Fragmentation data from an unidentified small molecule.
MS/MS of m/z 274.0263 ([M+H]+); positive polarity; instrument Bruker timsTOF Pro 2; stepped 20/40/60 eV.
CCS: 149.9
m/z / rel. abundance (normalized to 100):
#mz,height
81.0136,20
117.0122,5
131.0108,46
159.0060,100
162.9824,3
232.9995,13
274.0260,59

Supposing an [M+H]+ ion, M works out to 274.0263 - 1.0073 = 273.0190 Da.
Accurate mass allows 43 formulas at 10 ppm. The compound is C10H6F3N3OS (+2.4 ppm, 8 rings plus double bonds).
Subformula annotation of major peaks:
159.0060 C7H2F3O+, loss of C3H5N3S
131.0108 C6H2F3+, loss of C4H5N3OS
Answer: C10H6F3N3OS, Cc1nsc(NC(=O)c2c(F)ccc(F)c2F)n1
